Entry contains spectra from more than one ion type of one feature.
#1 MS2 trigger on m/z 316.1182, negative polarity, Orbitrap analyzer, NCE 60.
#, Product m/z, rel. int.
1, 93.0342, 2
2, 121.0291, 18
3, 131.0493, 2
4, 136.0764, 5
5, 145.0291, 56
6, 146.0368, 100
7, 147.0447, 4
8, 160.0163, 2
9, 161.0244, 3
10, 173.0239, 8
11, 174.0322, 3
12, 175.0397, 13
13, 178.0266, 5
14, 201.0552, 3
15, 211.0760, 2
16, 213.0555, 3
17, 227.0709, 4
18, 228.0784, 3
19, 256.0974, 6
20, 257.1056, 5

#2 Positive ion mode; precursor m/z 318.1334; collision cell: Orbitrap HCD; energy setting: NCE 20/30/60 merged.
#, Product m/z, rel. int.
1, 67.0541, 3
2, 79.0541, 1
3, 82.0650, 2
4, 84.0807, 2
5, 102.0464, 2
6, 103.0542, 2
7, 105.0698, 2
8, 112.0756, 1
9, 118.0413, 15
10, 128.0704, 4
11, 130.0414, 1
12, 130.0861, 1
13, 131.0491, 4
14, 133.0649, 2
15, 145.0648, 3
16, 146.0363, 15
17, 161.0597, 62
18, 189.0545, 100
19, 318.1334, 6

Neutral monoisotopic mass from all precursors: 317.1255 from 316.1182 as [M-H]-, 317.1261 from 318.1334 as [M+H]+.
Molecular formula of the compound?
C17H19NO5
Annotate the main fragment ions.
from the [M-H]- precursor, 175.0397 C10H7O3-; 173.0239 C10H5O3-; 146.0368 C9H6O2-; 145.0291 C9H5O2-; 121.0291 C7H5O2-
Molecular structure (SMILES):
COc1ccc2c(c1)C=C(C(=O)N1CCC(C(=O)O)CC1)CO2
